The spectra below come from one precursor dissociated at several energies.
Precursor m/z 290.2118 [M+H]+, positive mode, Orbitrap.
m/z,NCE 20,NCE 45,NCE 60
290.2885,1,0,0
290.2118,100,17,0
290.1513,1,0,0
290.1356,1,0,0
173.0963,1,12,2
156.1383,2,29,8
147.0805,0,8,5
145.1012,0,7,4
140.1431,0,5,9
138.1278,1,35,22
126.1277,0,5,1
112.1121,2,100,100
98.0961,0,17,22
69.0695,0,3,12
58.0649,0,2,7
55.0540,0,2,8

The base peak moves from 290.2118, C18H28NO2+, at the lowest energy to 112.1121, C7H14N+, at the highest.
- For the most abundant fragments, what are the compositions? 173.0963 C12H13O+, 156.1383 C9H18NO+, 138.1278 C9H16N+, 112.1121 C7H14N+, 98.0961 C6H12N+, 69.0695 C5H9+
- What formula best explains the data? C18H27NO2
- In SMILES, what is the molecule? CC1CCCN(CC(O)COc2ccc3c(c2)CCC3)C1
